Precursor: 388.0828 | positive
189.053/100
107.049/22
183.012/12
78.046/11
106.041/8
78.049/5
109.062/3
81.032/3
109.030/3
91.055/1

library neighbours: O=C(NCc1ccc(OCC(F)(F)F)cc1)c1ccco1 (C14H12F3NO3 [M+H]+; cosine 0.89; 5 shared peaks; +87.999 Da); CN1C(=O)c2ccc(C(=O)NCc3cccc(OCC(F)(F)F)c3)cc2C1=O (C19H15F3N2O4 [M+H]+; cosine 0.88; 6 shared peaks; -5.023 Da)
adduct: [M+H]+
formula: C17H16F3NO4S
fragments: 189.053 C9H8F3O+; 107.049 C7H7O+; 106.041 C7H6O+; 78.046 C6H6+
diagnostic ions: 107.049 = hydroxybenzyl
smiles: C(=O)(NCc1ccc(OCC(F)(F)F)cc1)c1ccccc1S(C)(=O)=O
name: 2-methanesulfonyl-N-{[4-(2,2,2-trifluoroethoxy)phenyl]methyl}benzamide
instrument: Bruker timsTOF Pro 2
collision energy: 60 eV
ccs: 184.0
